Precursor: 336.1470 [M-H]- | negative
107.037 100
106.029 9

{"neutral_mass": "337.1539", "formula": "C18H19N5O2", "precursor_ion": "C18H18N5O2-", "groups": "amide, benzene ring, piperidine, imidazole", "smiles": "Cc1ccc(C(=O)N2CCCC(c3nc(-c4ncc[nH]4)no3)C2)cc1", "name": "3-[3-(1H-imidazol-2-yl)-1,2,4-oxadiazol-5-yl]-1-(4-methylbenzoyl)piperidine", "instrument": "Bruker timsTOF Pro 2", "collision_energy": "20/40/60 eV combined", "ccs": "179.2"}
